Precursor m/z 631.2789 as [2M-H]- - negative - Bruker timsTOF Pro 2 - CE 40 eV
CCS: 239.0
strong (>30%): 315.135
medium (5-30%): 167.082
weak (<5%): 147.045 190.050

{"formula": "C17H20N2O4", "precursor_ion": "C34H39N4O8-", "fragments": "315.135 C17H19N2O4-; 167.082 C8H11N2O2-", "groups": "carboxylic acid, amide, benzene ring", "smiles": "CCC(C)c1cc(C(=O)NC(CC(=O)O)c2ccccc2)on1"}
